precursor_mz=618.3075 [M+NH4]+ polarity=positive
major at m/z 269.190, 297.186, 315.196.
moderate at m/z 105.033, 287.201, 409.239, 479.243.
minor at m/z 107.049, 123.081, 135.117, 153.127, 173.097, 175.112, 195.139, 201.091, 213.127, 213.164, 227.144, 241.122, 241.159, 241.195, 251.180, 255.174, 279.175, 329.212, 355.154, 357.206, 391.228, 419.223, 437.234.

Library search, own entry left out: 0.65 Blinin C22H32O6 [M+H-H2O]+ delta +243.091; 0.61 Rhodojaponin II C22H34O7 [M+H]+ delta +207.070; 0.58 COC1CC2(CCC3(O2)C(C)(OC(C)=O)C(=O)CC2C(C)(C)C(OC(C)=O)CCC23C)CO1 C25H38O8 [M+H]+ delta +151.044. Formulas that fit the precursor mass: C36H40O8 (+2.3 ppm), C34H43ClF2N2OS (-2.7 ppm), C33H42ClFN2O5 (-4.9 ppm); 277 CHNOPSFCl formulas within 5 ppm. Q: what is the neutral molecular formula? C36H40O8. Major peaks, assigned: 479.243 C29H35O6+, 409.239 C26H33O4+, 315.196 C20H27O3+, 297.186 C20H25O2+, 105.033 C7H5O+. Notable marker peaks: 105.033 = benzoyl. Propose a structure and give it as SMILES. CC(=O)OC12CC(C)C(OC(=O)c3ccccc3)C1C=C(C)C(OC(=O)c1ccccc1)CC(=O)C(C)(C)C=CC(C)C2=O. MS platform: Orbitrap ID-X. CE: NCE 15.
